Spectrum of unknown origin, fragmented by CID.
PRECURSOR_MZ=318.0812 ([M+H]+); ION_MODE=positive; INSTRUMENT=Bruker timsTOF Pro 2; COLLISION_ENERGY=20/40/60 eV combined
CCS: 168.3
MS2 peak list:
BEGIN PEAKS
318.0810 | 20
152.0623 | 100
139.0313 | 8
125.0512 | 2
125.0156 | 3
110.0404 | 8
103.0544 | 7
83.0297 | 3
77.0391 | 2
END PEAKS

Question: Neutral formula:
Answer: C16H13ClFN3O
Question: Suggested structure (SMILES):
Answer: O=C(CCc1ccccc1Cl)Nc1nc2ccc(F)cc2[nH]1
Question: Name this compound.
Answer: 3-(2-chlorophenyl)-N-(6-fluoro-1H-1,3-benzodiazol-2-yl)propanamide
